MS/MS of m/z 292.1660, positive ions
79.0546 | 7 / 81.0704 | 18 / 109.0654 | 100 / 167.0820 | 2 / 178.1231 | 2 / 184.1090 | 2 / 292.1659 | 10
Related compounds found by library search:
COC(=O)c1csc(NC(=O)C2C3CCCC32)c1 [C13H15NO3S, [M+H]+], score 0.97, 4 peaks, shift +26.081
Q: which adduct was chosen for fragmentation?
[M+H]+
Monoisotopic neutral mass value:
291.1583
Formula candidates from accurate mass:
C8H21N9OS (-0.9 ppm), C15H21N3O3 (+1.5 ppm), C9H22N7O2P (+5.0 ppm), C15H21F4N (-7.9 ppm); 14 CHNOPSFCl formulas within 10 ppm
Suggest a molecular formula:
C15H21N3O3
Which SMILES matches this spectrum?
CC(C(=O)NC1COCC1Oc1cnn(C)c1)=C1CCC1
Which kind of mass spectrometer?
Bruker timsTOF Pro 2
Energy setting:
20 eV
CCS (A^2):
166.9
